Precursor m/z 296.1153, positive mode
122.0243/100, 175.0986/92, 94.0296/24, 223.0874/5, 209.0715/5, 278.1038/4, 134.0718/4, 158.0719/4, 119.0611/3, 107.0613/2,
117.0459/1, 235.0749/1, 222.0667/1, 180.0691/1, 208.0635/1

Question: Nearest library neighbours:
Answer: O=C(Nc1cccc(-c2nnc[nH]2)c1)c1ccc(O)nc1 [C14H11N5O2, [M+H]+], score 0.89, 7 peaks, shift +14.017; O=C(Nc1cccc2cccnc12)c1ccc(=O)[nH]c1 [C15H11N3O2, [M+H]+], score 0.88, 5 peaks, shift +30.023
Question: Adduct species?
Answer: [M+H]+
Question: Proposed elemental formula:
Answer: C15H13N5O2
Question: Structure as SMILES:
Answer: n1c(-c2cccc(NC(=O)c3cccnc3O)c2)n[nH]c1C
Question: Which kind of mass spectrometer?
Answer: Bruker timsTOF Pro 2
Question: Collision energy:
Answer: 40 eV
Question: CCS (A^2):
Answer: 173.0
